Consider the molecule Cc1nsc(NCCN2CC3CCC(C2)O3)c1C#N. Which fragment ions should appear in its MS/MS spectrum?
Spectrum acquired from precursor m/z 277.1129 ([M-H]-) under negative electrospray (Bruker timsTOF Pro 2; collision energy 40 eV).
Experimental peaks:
[81.976, 4%] [90.010, 54%] [95.979, 4%] [121.982, 5%] [135.998, 16%] [137.007, 6%] [138.013, 14%] [150.013, 3%] [151.022, 79%] [164.030, 6%] [202.098, 3%] [204.115, 8%] [221.085, 3%] [277.114, 100%].
CCS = 167.5
